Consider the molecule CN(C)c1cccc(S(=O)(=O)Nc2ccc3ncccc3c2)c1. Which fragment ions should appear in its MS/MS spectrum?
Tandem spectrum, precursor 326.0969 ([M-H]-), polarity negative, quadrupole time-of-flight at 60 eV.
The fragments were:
**strong, over 30%** 143.0612,310.0654,246.1035
**medium, 5 to 30%** 142.0534,141.0455,244.0879
**weak, up to 5%** 120.0451,231.0802
